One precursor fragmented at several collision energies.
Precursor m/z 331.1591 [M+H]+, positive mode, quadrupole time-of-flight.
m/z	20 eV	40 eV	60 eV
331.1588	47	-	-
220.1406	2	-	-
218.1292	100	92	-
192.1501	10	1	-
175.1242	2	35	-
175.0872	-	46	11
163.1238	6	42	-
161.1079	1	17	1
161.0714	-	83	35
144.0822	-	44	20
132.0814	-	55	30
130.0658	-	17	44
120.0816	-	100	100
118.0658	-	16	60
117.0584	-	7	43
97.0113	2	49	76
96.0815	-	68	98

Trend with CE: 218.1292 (C12H16N3O+) dominant early, 120.0816 (C8H10N+) dominant late.
FRAGMENTS: 218.1292 C12H16N3O+; 175.1242 C11H15N2+; 175.0872 C10H11N2O+; 163.1238 C10H15N2+; 161.1079 C10H13N2+; 161.0714 C9H9N2O+; 144.0822 C10H10N+; 132.0814 C9H10N+
FORMULA: C17H22N4OS
SMILES: CN1CCC(CNC(=O)NCc2ccsc2)C1c1cccnc1
NAME: 3-{[(2R,3S)-1-methyl-2-(pyridin-3-yl)pyrrolidin-3-yl]methyl}-1-[(thiophen-3-yl)methyl]urea
